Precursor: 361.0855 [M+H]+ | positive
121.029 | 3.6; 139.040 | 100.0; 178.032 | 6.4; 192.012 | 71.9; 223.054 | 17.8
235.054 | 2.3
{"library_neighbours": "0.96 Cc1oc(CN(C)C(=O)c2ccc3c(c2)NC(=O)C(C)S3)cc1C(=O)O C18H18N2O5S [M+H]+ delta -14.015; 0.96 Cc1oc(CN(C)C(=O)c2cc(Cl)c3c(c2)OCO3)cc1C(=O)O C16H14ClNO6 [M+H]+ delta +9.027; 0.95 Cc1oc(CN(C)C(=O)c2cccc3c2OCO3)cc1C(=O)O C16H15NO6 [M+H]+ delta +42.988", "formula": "C17H16N2O5S", "fragments": "223.054 C10H11N2O2S+, 192.012 C9H6NO2S+, 139.040 C7H7O3+", "smiles": "Cc1oc(CN(C)C(=O)c2ccc3c(c2)NC(=O)CS3)cc1C(=O)O", "name": "2-methyl-5-{[N-methyl-1-(3-oxo-3,4-dihydro-2H-1,4-benzothiazin-6-yl)formamido]methyl}furan-3-carboxylic acid", "instrument": "Bruker timsTOF Pro 2", "collision_energy": "20 eV", "ccs": "190.5"}
